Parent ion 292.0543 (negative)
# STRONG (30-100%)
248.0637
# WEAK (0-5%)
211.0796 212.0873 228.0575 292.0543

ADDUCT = [M-H]-
NEUTRAL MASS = 293.0619
CANDIDATE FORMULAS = C15H13ClFNO2 (-1.1 ppm), C7H15Cl2F2N5O (-2.0 ppm), C10H10F3N3O4 (-2.6 ppm); 23 CHNOPSFCl formulas within 5 ppm
FORMULA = C15H13ClFNO2
FRAGMENTS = 248.0637 C14H12ClFN-
RDBE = 9
SMILES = Cc1ccc(Nc2c(F)cccc2Cl)c(CC(=O)O)c1
NAME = Lumiracoxib
INSTRUMENT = Orbitrap ID-X
COLLISION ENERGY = NCE 15/20/60 merged
